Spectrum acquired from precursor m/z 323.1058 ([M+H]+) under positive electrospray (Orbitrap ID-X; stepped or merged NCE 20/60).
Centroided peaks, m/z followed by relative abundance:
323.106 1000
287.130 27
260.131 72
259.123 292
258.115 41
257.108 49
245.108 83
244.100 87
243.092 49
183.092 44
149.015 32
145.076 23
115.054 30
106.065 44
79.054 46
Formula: C18H15ClN4
Smiles: c1ccc(-c2cc3c(nn2)N(C)c2cc(C)c(Cl)cc2N3)cc1
